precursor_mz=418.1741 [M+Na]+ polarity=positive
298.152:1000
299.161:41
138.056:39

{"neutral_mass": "395.1845", "formula": "C22H25N3O4", "groups": "amide; phenol; benzene ring; pyridine; pyrrolidine", "smiles": "O=C(NCc1ccc(OCC2CC2)nc1)C1CCCN1C(=O)c1ccccc1O", "instrument": "Bruker timsTOF Pro 2", "collision_energy": "40 eV", "ccs": "197.1"}
